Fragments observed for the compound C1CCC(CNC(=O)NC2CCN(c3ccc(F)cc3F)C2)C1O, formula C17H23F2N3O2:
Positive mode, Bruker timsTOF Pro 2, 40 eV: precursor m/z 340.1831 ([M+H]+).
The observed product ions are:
(79.0544 2)
(81.0701 8)
(98.0965 4)
(116.1074 2)
(140.0312 14)
(142.0466 4)
(154.0467 2)
(180.0620 5)
(182.0783 100)
(197.0520 3)
(199.1047 8)
(225.0839 13)
